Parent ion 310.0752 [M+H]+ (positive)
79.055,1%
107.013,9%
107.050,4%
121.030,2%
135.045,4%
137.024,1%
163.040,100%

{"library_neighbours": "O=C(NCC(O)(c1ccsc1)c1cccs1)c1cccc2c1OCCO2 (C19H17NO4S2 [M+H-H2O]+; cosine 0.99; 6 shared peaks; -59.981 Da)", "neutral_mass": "309.0671", "formula": "C14H15NO5S", "precursor_ion": "C14H16NO5S+", "fragments": "163.040 C9H7O3+, 135.045 C8H7O2+, 107.013 C6H3O2+", "rdbe": "8", "groups": "carboxylic acid; amide; thioether; benzene ring", "smiles": "O=C(NC1(C(=O)O)CCSC1)c1cccc2c1OCCO2", "instrument": "Bruker timsTOF Pro 2", "collision_energy": "40 eV", "ccs": "162.2"}
